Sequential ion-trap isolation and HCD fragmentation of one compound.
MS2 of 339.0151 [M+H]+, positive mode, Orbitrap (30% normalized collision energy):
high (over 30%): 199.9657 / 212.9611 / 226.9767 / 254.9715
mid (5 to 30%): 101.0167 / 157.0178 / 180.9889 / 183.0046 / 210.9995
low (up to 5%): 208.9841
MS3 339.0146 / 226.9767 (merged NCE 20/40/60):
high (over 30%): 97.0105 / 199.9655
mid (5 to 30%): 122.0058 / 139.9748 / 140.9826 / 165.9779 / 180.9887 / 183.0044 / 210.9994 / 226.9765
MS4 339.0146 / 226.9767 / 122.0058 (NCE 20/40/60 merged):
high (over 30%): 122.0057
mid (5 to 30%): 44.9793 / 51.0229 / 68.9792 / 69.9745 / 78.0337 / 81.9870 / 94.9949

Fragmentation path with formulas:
C11H11N6OS3+, minus C3H4N4O gives C8H7N2S3+
Q: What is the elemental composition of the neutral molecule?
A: C11H10N6OS3
Q: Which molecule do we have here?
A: 2-[(1-methyl-1H-tetraazol-5-yl)sulfanyl]-N-[4-(2-thienyl)-1,3-thiazol-2-yl]acetamide
Q: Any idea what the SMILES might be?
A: Cn1nnnc1SCC(=O)Nc1nc(-c2cccs2)cs1
